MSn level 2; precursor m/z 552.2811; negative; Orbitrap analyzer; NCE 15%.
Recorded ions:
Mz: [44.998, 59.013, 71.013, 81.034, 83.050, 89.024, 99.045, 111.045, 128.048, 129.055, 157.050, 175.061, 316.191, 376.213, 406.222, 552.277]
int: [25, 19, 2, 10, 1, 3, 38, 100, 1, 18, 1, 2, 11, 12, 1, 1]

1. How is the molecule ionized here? [M+HCOO]-
2. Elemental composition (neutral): C27H41NO8
3. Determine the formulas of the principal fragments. 376.213 C21H30NO5-, 316.191 C19H26NO3-, 129.055 C6H9O3-, 111.045 C6H7O2-, 99.045 C5H7O2-, 81.034 C5H5O-, 59.013 C2H3O2-, 44.998 CHO2-
4. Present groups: ester; amide; alcohol; epoxide
5. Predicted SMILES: CC(=O)OC(C)C=CC(=O)NC1CC(C)C(CC=C(C)C=CC2OC(C)(O)CC3(CO3)C2O)OC1C
